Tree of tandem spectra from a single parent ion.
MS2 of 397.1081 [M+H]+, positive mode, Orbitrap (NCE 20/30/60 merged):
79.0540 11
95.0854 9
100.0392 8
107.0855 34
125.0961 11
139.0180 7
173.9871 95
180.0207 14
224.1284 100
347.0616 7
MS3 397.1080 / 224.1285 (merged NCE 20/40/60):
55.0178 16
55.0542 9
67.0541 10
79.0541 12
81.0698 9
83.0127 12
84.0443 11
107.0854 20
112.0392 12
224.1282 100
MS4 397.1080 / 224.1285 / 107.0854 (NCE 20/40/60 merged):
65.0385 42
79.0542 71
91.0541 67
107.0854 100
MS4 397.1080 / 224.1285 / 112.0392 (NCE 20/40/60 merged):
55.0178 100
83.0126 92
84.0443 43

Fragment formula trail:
C19H23Cl2N2O3+, minus C7H5Cl2N gives C12H18NO3+, minus C4H7NO3 gives C8H11+
C19H23Cl2N2O3+, minus C7H5Cl2N gives C12H18NO3+, minus C7H12O gives C5H6NO2+
What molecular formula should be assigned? C19H22Cl2N2O3
SMILES: O=C(C1CC(=O)N(c2cc(Cl)cc(Cl)c2)C1)N1CC(C2CCOCC2)C1
So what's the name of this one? 1-(3,5-dichlorophenyl)-4-[3-(oxan-4-yl)azetidine-1-carbonyl]pyrrolidin-2-one
